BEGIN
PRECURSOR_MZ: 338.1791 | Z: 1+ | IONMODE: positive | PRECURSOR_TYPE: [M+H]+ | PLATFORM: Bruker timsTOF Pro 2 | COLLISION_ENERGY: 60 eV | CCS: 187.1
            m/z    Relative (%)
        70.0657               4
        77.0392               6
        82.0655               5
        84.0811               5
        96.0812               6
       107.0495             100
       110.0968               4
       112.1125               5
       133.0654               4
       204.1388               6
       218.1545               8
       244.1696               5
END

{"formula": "C18H27NO3S", "name": "2-({4-[2-(4-hydroxyphenyl)ethyl]piperidin-1-yl}methyl)-1lambda6-thiolane-1,1-dione", "smiles": "O=S1(=O)CCCC1CN1CCC(CCc2ccc(O)cc2)CC1"}
